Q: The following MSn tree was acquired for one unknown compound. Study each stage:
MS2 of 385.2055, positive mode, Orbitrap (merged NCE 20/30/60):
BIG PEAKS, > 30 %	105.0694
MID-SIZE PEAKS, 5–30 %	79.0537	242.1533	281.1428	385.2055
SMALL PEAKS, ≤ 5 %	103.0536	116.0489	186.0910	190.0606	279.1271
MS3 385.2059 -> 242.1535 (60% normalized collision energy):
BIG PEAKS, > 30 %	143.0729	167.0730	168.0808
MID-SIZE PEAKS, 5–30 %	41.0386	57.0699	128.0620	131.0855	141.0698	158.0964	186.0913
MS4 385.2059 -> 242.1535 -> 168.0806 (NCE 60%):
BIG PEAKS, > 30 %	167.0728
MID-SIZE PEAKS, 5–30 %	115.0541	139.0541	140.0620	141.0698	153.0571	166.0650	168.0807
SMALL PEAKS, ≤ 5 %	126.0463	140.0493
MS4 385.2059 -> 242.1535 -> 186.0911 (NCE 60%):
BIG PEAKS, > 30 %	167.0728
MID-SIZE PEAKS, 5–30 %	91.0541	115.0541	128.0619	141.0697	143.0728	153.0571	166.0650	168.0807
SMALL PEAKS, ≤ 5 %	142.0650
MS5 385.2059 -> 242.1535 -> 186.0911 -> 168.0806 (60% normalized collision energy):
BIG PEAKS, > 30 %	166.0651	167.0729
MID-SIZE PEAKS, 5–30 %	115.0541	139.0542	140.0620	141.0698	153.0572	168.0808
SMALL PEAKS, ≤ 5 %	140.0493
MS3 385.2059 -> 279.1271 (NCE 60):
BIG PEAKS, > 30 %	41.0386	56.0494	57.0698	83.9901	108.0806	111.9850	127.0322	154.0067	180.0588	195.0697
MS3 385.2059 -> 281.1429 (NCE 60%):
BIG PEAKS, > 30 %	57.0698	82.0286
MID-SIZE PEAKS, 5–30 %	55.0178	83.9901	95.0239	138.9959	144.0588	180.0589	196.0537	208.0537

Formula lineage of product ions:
C21H29N4OS+ -(C8H10)-> C13H19N4OS+
C21H29N4OS+ -(C8H8)-> C13H21N4OS+
Which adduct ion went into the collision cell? [M+H]+
Write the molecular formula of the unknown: C21H28N4OS
Structure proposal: Cc1ccc(CN(Cc2cc(=O)n3nc(C(C)C)sc3n2)CC(C)C)cc1
